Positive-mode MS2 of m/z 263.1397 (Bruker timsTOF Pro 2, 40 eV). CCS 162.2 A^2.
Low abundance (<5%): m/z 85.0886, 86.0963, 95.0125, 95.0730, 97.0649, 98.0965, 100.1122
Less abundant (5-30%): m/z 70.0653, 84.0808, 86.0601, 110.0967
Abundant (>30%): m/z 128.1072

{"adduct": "[M+H]+", "formula": "C14H18N2O3", "rdbe": "7", "smiles": "CC1CN(Cc2cc(-c3ccco3)on2)CC(C)O1"}
